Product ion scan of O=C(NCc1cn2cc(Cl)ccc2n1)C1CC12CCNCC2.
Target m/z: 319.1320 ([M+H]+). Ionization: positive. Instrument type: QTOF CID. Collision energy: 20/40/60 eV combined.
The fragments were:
# >30%
165.0219 [C8H6ClN2+]; 182.0486 [C8H9ClN3+]; 319.1328 [C16H20ClN4O+]
# 5-30%
81.0702 [C6H9+]; 109.0649 [C7H9O+]; 139.0063; 290.1057 [C15H17ClN3O+]
